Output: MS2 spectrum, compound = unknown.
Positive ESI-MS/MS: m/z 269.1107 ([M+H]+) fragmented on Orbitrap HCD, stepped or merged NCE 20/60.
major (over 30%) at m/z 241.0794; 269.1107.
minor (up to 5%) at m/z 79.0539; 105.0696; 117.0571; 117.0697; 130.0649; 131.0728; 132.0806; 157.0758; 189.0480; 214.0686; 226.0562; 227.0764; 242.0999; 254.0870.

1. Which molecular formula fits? C16H16N2S
2. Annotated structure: Cc1ccc(-c2cn3c4c(sc3n2)CCCC4)cc1
3. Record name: Pifithrin-Beta
